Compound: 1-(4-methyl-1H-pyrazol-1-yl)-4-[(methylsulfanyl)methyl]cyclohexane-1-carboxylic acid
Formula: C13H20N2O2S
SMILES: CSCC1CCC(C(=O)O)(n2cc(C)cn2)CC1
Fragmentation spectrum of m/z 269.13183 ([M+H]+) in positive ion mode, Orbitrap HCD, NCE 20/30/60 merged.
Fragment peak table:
56.04925(4) | 61.01044(20) = C2H5S+ | 67.05393(4) = C5H7+ | 77.03818(3) = C6H5+ | 83.06015(100) = C4H7N2+ | 91.05385(23) = C7H7+ | 93.06965(48) = C7H9+ | 95.04874(15) = C6H7O+ | 95.08533(4) = C7H11+ | 105.04427(3) = C6H5N2+ | 141.07317(33) = C8H13S+ | 169.06817(10) = C9H13OS+ | 175.12307(3) = C11H15N2+ | 187.07874(33) = C9H15O2S+ | 223.12647(48) = C12H19N2S+ | 269.13193(35) = C13H21N2O2S+
